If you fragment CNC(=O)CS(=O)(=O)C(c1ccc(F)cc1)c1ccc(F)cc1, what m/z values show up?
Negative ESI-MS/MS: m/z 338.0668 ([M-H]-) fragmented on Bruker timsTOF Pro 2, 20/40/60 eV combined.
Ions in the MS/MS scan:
strong (>30%): 134.9997 [C3H5NO3S-] 215.0685 217.0836 274.1051
medium (5-30%): 63.9634 [O2S-] 243.0630 338.0657 [C16H14F2NO3S-]
weak (<5%): 178.0670 193.0445 195.0615 201.0521 [C13H7F2-] 213.0524
